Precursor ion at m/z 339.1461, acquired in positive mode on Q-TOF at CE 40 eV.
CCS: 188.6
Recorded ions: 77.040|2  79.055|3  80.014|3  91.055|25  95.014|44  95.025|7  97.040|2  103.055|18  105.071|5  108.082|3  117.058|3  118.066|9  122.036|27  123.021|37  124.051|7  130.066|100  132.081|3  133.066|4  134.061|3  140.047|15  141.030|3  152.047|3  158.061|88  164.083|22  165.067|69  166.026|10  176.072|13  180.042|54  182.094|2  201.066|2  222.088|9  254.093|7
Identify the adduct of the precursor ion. [M+H]+
Formula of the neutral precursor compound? C18H18N4O3
Give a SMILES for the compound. CCCn1nc(C(=O)Nc2cc(-c3ccc(C)cc3)no2)ccc1=O
Name: N-[3-(4-methylphenyl)-1,2-oxazol-5-yl]-6-oxo-1-propyl-1,6-dihydropyridazine-3-carboxamide
